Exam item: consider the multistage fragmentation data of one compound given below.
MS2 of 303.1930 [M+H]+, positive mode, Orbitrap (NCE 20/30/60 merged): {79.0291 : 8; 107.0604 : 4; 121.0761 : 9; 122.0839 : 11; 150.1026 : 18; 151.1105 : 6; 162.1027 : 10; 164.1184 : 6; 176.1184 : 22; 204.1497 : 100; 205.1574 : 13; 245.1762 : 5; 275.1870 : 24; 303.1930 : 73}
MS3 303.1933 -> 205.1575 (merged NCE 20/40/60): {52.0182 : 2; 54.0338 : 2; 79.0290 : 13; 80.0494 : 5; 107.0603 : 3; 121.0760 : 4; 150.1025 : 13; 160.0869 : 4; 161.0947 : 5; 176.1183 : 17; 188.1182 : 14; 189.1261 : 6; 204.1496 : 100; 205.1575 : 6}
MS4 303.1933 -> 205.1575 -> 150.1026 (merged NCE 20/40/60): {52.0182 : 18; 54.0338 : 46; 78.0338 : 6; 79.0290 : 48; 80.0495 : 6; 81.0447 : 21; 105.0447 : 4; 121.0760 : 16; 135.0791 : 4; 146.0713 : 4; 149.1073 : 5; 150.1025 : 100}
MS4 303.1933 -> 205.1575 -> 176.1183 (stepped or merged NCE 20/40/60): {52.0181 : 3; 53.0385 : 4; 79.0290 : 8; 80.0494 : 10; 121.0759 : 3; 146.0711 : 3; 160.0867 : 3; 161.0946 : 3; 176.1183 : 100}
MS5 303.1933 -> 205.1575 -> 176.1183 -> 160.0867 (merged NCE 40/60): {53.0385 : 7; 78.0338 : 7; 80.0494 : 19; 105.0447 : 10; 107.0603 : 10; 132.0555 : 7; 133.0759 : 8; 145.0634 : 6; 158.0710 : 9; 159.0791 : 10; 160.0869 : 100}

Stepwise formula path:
C15H23N6O+ -(C3H4N3O)-> C12H19N3+ -(C4H7)-> C8H12N3+
C15H23N6O+ -(C3H4N3O)-> C12H19N3+ -(C2H5)-> C10H14N3+ -(CH4)-> C9H10N3+
FORMULA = C15H22N6O
SMILES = CC(C)c1nccc(N2CCCC(n3cc(CO)nn3)C2)n1
